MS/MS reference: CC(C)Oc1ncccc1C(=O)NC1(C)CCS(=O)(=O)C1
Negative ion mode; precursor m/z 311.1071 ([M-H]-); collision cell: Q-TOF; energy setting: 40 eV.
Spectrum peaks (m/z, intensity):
MZ|I
63.963|30
78.986|100
94.030|34
94.046|4
122.034|2
136.040|3
137.034|28
147.052|2
150.045|3
168.057|2
177.063|5
177.069|21
205.099|14
269.058|5
